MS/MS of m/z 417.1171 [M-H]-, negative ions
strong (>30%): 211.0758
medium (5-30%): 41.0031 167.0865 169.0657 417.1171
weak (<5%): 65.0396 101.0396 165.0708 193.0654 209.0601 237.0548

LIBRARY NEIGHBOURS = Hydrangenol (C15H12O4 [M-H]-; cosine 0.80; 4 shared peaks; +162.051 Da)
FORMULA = C21H22O9
FRAGMENTS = 211.0758 C14H11O2-, 167.0865 C13H11-, 41.0031 C2HO-
GROUPS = ester, phenol, alcohol, glycoside, benzene ring
SMILES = O=C(OC1OC(CO)C(O)C(O)C1O)c1c(O)cc(O)cc1C=Cc1ccccc1
INSTRUMENT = Orbitrap ID-X, MSn scans merged into one pseudo-MS2
COLLISION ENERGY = stepped or merged NCE 20/40/45/60
